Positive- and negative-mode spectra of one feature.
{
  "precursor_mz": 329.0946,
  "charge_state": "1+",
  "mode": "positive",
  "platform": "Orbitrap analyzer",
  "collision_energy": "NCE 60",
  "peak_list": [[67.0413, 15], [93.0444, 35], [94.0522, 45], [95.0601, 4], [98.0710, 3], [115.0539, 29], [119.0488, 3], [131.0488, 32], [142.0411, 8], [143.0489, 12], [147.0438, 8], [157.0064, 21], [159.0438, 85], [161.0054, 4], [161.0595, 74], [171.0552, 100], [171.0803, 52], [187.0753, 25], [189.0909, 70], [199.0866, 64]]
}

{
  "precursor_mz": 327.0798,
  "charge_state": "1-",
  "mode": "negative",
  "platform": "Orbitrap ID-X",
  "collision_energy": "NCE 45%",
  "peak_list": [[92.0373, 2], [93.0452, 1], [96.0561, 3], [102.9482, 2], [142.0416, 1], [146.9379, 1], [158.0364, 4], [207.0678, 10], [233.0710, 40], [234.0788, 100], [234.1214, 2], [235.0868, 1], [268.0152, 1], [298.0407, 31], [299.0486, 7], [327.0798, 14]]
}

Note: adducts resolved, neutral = 328.0873 from 329.0946 as [M+H]+, 328.0871 from 327.0798 as [M-H]-.
Formula: C17H16N2O3S
Fragments: from the [M-H]- precursor, 299.0486 C15H11N2O3S-, 298.0407 C15H10N2O3S-
Smiles: CCOc1ccc2cc(S(=O)(=O)Nc3ccncc3)ccc2c1
